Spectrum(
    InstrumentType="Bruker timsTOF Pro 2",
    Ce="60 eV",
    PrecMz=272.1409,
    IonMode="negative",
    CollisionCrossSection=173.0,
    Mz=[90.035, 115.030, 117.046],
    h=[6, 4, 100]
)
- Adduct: [M-H]-
- Candidate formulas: C7H21ClFN7O (+0.6 ppm), C8H19N9S (-0.9 ppm), C15H19N3O2 (+1.6 ppm), C10H19F4N3O (+6.4 ppm), C9H21F2N3O4 (-6.7 ppm); 12 CHNOPSFCl formulas within 10 ppm
- Which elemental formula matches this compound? C15H19N3O2
- Assign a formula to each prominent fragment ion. 117.046 C7H5N2-, 115.030 C7H3N2-, 90.035 C6H4N-
- Calculate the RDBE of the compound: 8
- Proper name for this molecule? N-{[(4-cyanophenyl)carbamoyl]methyl}-4-methylpentanamide
- Structural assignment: CC(C)CCC(=O)NCC(=O)Nc1ccc(C#N)cc1
